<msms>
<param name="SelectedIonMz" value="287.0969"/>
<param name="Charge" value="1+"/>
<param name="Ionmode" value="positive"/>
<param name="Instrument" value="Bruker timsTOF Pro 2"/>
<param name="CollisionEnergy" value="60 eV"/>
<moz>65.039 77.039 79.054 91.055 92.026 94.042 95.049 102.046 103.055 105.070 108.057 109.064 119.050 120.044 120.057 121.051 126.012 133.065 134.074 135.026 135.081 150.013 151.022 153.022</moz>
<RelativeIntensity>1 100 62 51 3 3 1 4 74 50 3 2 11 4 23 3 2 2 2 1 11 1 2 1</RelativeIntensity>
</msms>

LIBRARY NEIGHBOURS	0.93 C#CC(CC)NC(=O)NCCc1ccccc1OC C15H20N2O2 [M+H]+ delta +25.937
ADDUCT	[M+H]+
NEUTRAL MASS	286.0888
FORMULA	C14H14N4OS
FRAGMENTS	135.081 C9H11O+; 119.050 C8H7O+; 105.070 C8H9+; 103.055 C8H7+; 102.046 C8H6+; 91.055 C7H7+; 79.054 C6H7+; 77.039 C6H5+
SMILES	COc1ccc(CCSc2nc3ncccn3n2)cc1
